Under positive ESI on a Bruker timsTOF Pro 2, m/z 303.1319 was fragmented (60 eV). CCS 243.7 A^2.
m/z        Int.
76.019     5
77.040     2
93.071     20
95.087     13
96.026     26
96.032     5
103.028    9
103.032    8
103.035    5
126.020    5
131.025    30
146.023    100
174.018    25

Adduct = [M+H]+
Formula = C14H17F3N2O2
Fragments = 174.018 C7H3F3NO+; 146.023 C8H4NO2+; 103.028 C6H3N2+; 95.087 C7H11+; 76.019 C5H2N+
Smiles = O=C(NCC(O)C1CCCC1)c1cccnc1C(F)(F)F
